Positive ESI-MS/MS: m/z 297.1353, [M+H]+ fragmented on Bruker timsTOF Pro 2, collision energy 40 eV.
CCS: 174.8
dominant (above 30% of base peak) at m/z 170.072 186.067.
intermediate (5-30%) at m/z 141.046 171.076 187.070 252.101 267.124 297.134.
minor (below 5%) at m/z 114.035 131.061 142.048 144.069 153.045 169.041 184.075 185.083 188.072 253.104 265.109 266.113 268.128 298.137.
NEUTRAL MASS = 296.1273
FRAGMENTS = 267.124 C15H15N4O+; 265.109 C15H13N4O+; 170.072 C10H8N3+; 144.069 C9H8N2+; 141.046 C9H5N2+
FORMULA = C16H16N4O2
RDBE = 11
SMILES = COCC1(c2nc(-c3cc(N)nc4ccccc34)no2)CC1
NAME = 4-{5-[1-(methoxymethyl)cyclopropyl]-1,2,4-oxadiazol-3-yl}quinolin-2-amine
